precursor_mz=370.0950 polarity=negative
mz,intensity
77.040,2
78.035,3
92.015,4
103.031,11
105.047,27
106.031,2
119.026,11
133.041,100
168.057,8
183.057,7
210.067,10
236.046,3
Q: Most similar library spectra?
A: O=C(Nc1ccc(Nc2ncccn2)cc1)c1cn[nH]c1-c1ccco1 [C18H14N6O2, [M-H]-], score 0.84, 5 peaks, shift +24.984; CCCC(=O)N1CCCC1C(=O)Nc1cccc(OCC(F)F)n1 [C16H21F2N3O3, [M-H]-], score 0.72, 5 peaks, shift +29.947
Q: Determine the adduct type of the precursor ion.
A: [M-H]-
Q: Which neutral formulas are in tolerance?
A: C20H13N5O3 (+1.2 ppm), C20H21NO2S2 (+2.4 ppm), C9H16ClF2N9O3 (-2.7 ppm), C10H20F3NO10 (-4.5 ppm), C8H21Cl2F2N7O3 (-7.6 ppm); 114 CHNOPSFCl formulas within 10 ppm
Q: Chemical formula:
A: C20H13N5O3
Q: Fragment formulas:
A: 210.067 C12H8N3O-, 133.041 C7H5N2O-, 119.026 C6H3N2O-, 105.047 C6H5N2-, 103.031 C6H3N2-
Q: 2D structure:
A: O=C(Nc1ccc(Oc2ccnc(C#N)c2)cc1)c1cn[nH]c1-c1ccco1
Q: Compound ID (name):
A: N-{4-[(2-cyanopyridin-4-yl)oxy]phenyl}-5-(furan-2-yl)-1H-pyrazole-4-carboxamide
Q: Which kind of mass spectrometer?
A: Bruker timsTOF Pro 2
Q: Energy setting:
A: 40 eV
Q: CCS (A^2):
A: 196.8
